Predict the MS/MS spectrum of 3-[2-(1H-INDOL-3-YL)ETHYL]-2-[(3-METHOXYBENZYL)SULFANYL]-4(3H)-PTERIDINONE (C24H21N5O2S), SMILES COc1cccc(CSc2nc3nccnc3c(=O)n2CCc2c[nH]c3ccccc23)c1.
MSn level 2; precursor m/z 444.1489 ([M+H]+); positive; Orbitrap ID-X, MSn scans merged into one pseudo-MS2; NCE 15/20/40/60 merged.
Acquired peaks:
(89.0384 0.07) C7H5+ | (91.0541 0.16) C7H7+ | (115.0541 0.24) C9H7+ | (117.0571 0.13) C8H7N+ | (117.0698 0.17) | (121.0647 0.20) C8H9O+ | (143.0729 0.17) C10H9N+ | (144.0806 1.00) C10H10N+ | (156.0807 0.06) | (207.0335 0.05) C8H7N4OS+ | (264.1382 0.31) | (301.0754 0.05) C14H13N4O2S+
